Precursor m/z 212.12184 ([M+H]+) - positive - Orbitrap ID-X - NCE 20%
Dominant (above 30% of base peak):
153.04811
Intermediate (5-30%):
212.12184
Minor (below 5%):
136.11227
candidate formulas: C10H17N3S (+1.2 ppm), C9H19ClFNO (+3.0 ppm), C8H19FNO2P (+3.9 ppm), C7H18FN3OS (-4.3 ppm)
formula: C10H17N3S
class: Organonitrogen compounds / Amines
smiles: c12sc(N)nc1CCC(NCCC)C2
